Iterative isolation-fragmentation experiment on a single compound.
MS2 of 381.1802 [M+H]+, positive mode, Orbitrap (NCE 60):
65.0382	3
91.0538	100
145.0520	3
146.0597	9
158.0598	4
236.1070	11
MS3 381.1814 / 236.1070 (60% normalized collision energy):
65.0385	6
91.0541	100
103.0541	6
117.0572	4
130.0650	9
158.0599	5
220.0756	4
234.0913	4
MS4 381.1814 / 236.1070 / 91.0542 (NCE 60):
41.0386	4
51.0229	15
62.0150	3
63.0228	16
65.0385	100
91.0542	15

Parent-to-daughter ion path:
C22H25N2O4+, minus C6H11NO3 gives C16H14NO+, minus C9H7NO gives C7H7+
Question: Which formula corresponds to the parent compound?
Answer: C22H24N2O4
Question: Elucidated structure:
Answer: CC(C)C(NC(=O)Cn1ccc2ccc(OCc3ccccc3)cc21)C(=O)O
